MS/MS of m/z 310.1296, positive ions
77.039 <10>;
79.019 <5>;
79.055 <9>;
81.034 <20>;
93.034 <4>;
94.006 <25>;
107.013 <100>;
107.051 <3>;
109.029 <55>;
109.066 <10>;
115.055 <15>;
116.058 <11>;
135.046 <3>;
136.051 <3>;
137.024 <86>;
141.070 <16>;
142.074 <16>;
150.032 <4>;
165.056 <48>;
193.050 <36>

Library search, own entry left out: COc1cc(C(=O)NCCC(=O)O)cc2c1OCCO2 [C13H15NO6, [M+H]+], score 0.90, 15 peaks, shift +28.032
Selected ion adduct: [M+H]+
Give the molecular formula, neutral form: C15H19NO6
Main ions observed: 193.050 C10H9O4+; 165.056 C9H9O3+; 137.024 C7H5O3+; 109.066 C7H9O+; 109.029 C6H5O2+; 107.013 C6H3O2+; 81.034 C5H5O+; 77.039 C6H5+
Can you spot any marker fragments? 77.039 = phenyl
Suggested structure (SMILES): COc1cc(C(=O)NCC(C)(C)C(=O)O)cc2c1OCCO2
MS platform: Bruker timsTOF Pro 2
Energy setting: 60 eV
